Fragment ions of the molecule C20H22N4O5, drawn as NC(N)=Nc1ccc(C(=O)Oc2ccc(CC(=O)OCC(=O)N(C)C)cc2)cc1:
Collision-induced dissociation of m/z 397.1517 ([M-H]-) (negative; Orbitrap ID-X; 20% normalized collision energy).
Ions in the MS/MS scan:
high (>30%): m/z 236.092 294.087 355.129 397.150
